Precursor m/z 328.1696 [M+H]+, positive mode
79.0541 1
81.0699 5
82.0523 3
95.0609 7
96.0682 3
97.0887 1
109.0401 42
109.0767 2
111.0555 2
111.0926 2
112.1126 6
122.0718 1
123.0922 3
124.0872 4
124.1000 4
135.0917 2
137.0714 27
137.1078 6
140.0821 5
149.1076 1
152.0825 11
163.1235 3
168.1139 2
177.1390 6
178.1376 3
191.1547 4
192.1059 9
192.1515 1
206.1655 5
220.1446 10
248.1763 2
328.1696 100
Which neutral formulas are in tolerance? C23H21NO (0.0 ppm), C15H25N3O3S (+2.0 ppm), C12H24ClF2N5O (-4.3 ppm), C10H26ClN7OS (+4.6 ppm), C17H26ClNO3 (+6.7 ppm); 35 CHNOPSFCl formulas within 10 ppm. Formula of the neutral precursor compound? C15H25N3O3S. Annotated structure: n1(CC)nc(C)cc1C(=O)N(C)C1CCCCC1S(C)(=O)=O. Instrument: Bruker timsTOF Pro 2. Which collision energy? 20/40/60 eV combined. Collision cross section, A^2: 175.7.
